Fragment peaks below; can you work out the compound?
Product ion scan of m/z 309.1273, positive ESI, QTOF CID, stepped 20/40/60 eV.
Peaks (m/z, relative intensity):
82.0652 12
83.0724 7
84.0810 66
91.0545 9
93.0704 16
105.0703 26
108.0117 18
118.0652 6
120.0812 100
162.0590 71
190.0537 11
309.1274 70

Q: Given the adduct [M+H-CH3OH]+, what is the neutral mass? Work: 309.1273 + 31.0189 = 340.1462 Da.
Formula: C16H24N2O4S, +1.6 ppm, RDBE 6 (one of 58 candidates at 10 ppm).
So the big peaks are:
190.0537 C7H12NO3S+, loss of C8H9N
162.0590 C6H12NO2S+, loss of C9H9NO
120.0812 C8H10N+, loss of C7H11NO3S
108.0117 C2H6NO2S+, loss of C13H15NO
105.0703 C8H9+, loss of C7H12N2O3S
93.0704 C7H9+, loss of C8H12N2O3S
91.0545 C7H7+, loss of C8H14N2O3S; benzyl/tropylium
84.0810 C5H10N+, loss of C10H11NO3S; tetrahydropyridinium (piperidine type)
82.0652 C5H8N+, loss of C10H13NO3S
Structural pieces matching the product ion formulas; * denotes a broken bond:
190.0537 *C(=O)C1CCN(S(C)(=O)=O)CC1
162.0590 *C1CCN(S(C)(=O)=O)CC1
120.0812 *Cc1ccccc1CN*
105.0703 *Cc1ccccc1C*
The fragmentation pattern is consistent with C(OC)c1ccccc1CNC(=O)C1CCN(S(C)(=O)=O)CC1, formula C16H24N2O4S.
